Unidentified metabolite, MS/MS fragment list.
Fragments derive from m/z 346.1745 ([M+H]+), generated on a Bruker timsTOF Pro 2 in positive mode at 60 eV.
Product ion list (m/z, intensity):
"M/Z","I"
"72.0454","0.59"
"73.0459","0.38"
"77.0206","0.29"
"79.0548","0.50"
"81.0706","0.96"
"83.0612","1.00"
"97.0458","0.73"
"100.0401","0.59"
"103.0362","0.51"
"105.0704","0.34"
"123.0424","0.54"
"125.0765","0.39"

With [M+H]+ as the ion type, we get M = 346.1745 - 1.0073 = 345.1672.
Exam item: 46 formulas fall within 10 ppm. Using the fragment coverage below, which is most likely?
C11H20FN9O3 -0.3 ppm, 100%
C16H22F3N3O2 +2.4 ppm, 100%
C19H21F2N3O +5.7 ppm, 91%
C15H24FN3O5 -8.0 ppm, 100%
Although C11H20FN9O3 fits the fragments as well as C16H22F3N3O2 does, the formula is C16H22F3N3O2 (+2.4 ppm, RDBE 6).
Here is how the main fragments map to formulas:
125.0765 C8H10F+, loss of C8H13F2N3O2
123.0424 C5H6F3+, loss of C11H17N3O2
103.0362 C5H5F2+, loss of C11H18FN3O2
83.0612 C4H7N2+, loss of C12H16F3NO2
81.0706 C6H9+, loss of C10H14F3N3O2
73.0459 C4H6F+, loss of C12H17F2N3O2
72.0454 C3H6NO+, loss of C13H17F3N2O
Hence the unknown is O=C(CCc1nc(C2CC2)no1)NC1CCCCC1CC(F)(F)F, corresponding to C16H22F3N3O2.
